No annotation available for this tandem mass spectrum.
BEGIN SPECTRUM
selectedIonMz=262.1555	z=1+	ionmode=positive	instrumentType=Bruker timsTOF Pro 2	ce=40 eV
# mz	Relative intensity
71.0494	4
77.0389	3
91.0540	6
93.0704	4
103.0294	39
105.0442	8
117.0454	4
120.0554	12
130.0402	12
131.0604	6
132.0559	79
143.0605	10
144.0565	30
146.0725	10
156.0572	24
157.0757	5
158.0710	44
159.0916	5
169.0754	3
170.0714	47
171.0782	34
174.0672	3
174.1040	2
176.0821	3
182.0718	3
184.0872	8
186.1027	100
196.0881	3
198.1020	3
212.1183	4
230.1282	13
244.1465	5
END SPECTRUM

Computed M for [M+H]+: 262.1555 - 1.0073 = 261.1482
Entry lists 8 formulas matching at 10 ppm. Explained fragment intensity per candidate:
C14H19N3O2 +1.9 ppm, 87%
C12H24NO3P -4.4 ppm, 77%
C7H16FN9O +7.8 ppm, 69%
C14H19N3O2 explains m/z 105.0442 as C6H5N2+, a fragment for which C12H24NO3P has no subformula.
Fragment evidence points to C14H19N3O2; deviation +1.9 ppm, 7 rings plus double bonds.
Fragment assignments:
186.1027 C11H12N3+, loss of C3H8O2
170.0714 C10H8N3+, loss of C4H12O2
158.0710 C9H8N3+, loss of C5H12O2
132.0559 C7H6N3+, loss of C7H14O2
103.0294 C6H3N2+, loss of C8H17NO2
Annotated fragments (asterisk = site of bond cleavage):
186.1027 *CN(CC(*)(C)C)c1cccc(C#N)n1
170.0714 *N(CC(*)(C)C)c1cccc(C#N)n1
103.0294 *c1cccc(C#N)n1
Everything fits 6-[6-(methoxymethyl)-2,2-dimethylmorpholin-4-yl]pyridine-2-carbonitrile, C14H19N3O2, SMILES COCC1CN(c2cccc(C#N)n2)CC(C)(C)O1.
